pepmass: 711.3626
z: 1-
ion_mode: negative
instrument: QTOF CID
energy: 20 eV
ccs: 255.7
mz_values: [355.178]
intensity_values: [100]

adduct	[2M-H]-
formula	C19H24N4O3
fragments	355.178 C19H23N4O3-
